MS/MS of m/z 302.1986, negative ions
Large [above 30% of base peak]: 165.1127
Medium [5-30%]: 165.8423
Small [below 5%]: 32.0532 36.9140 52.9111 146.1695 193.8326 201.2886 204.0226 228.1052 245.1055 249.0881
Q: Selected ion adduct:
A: [M-H]-
Q: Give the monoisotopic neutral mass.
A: 303.2059
Q: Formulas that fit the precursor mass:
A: C16H25N5O (-0.1 ppm), C16H33NS2 (+1.4 ppm), C15H29NO5 (+4.3 ppm), C14H30N3O2P (-5.6 ppm), C15H30ClN3O (-6.1 ppm); 8 CHNOPSFCl formulas within 10 ppm
Q: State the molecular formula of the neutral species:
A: C16H25N5O
Q: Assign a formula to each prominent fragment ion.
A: 165.1127 C8H13N4-
Q: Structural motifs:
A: tertiary amine; urea; piperazine; imidazole
Q: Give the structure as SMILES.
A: CN1CCN(C(=O)NCCC2=CCCC2)CC1c1ncc[nH]1
Q: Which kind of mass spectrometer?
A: Bruker timsTOF Pro 2
Q: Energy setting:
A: 60 eV
Q: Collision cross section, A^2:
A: 185.0
